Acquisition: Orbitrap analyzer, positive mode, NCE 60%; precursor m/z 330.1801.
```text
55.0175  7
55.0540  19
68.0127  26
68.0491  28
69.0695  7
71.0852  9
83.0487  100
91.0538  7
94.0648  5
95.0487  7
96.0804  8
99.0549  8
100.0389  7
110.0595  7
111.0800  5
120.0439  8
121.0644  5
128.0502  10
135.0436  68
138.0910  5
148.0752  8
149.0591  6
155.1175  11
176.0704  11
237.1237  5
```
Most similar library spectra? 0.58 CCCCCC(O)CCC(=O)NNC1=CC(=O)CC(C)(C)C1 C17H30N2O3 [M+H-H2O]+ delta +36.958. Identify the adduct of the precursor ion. [M+H]+. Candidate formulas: C14H27F3NO2P (-1.0 ppm), C11H20FN9O2 (+1.3 ppm), C18H23N3O3 (-3.4 ppm), C11H28N3O6P (+3.8 ppm), C16H22F3N3O (+4.0 ppm); 17 CHNOPSFCl formulas within 5 ppm. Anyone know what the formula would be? C18H23N3O3. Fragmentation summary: 176.0704 C10H10NO2+, 155.1175 C8H15N2O+, 99.0549 C4H7N2O+, 83.0487 C5H7O+, 71.0852 C5H11+, 68.0491 C4H6N+, 68.0127 C3H2NO+, 55.0540 C4H7+. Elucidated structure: CC1(C)CC(=O)CC(=NNC(=O)CCC(=O)Nc2ccccc2)C1.
